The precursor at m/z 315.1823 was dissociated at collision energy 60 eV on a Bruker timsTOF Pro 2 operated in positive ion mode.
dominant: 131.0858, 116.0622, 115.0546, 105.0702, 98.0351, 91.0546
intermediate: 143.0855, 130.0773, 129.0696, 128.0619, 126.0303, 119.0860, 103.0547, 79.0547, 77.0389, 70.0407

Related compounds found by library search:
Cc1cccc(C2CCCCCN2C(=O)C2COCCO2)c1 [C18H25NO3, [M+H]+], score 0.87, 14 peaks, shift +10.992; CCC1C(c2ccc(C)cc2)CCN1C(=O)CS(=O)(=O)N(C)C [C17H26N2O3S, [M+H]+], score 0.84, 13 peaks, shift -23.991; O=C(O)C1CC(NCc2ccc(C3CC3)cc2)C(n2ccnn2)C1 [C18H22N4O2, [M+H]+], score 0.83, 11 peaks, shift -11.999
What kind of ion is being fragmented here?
[M+H]+
Formula:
C17H22N4O2
Annotate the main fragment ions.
131.0858 C10H11+, 129.0696 C10H9+, 116.0622 C9H8+, 115.0546 C9H7+, 105.0702 C8H9+, 98.0351 C3H4N3O+, 91.0546 C7H7+, 77.0389 C6H5+
What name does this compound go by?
4-{2-[2-ethyl-3-(4-methylphenyl)pyrrolidin-1-yl]-2-oxoethyl}-4,5-dihydro-1H-1,2,4-triazol-5-one
Propose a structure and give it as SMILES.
N1(C(=O)Cn2cn[nH]c2=O)CCC(c2ccc(C)cc2)C1CC
